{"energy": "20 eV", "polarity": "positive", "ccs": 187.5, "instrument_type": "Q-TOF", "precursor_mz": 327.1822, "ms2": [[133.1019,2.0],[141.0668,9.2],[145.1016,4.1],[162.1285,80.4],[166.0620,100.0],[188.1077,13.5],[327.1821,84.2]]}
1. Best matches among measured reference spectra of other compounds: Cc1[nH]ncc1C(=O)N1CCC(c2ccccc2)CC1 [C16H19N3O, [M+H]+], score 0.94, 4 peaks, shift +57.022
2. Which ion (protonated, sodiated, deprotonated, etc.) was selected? [M+H]+
3. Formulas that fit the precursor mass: C18H22N4O2 (+2.0 ppm), C16H27N2O3P (-3.1 ppm), C15H26ClF3N2 (+3.9 ppm), C10H26N6O4S (+4.0 ppm), C16H32Cl2O2 (-9.2 ppm); 33 CHNOPSFCl formulas within 10 ppm
4. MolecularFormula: C18H22N4O2
5. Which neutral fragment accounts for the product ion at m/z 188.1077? C6H9N3O
6. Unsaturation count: 10
7. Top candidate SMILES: COCc1cc(NC(=O)N2CCc3c(C)cc(C)cc3C2)ncn1
8. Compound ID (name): N-[6-(methoxymethyl)pyrimidin-4-yl]-5,7-dimethyl-1,2,3,4-tetrahydroisoquinoline-2-carboxamide
